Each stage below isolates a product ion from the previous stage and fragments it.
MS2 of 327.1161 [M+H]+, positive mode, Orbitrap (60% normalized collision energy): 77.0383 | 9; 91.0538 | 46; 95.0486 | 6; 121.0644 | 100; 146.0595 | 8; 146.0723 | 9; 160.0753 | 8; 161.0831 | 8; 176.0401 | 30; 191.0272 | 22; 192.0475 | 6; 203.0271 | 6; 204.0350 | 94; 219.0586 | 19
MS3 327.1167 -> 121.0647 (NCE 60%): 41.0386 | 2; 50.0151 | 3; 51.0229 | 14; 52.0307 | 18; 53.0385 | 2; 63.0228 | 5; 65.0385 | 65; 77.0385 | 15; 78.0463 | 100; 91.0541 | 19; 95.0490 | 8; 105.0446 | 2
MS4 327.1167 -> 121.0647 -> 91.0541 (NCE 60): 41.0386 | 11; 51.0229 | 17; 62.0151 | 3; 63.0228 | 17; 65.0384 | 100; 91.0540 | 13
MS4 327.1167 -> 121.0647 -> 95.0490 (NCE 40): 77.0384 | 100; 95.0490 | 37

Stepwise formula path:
C18H19N2O2S+ -(C10H10N2OS)-> C8H9O+ -(CH2O)-> C7H7+
C18H19N2O2S+ -(C10H10N2OS)-> C8H9O+ -(C2H2)-> C6H7O+
Write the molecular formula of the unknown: C18H18N2O2S. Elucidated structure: c1(Nc2nc(Cc3cccc(OC)c3)cs2)ccc(OC)cc1.
